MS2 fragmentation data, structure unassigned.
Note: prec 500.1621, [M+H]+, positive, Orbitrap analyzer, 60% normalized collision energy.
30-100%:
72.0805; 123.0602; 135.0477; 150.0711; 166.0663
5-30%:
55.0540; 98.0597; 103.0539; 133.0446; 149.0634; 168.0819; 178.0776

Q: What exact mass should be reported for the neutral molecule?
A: 499.1553
Q: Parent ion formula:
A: C23H26F4N3O3S+
Q: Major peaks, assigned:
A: 150.0711 C9H9FN+, 133.0446 C9H6F+, 123.0602 C8H8F+, 103.0539 C8H7+, 98.0597 C5H8NO+, 72.0805 C4H10N+, 55.0540 C4H7+
Q: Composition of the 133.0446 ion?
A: C9H6F+
Q: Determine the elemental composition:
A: C23H25F4N3O3S
Q: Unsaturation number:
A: 11
Q: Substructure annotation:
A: amide, secondary amine, sulfonamide, benzene ring, pyrrolidine, trifluoromethyl, aryl fluoride
Q: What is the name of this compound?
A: PFI-2
Q: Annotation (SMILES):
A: O=C(C(Cc1cccc(C(F)(F)F)c1)NS(=O)(=O)c1cc(F)c2c(c1)CCNC2)N1CCCC1
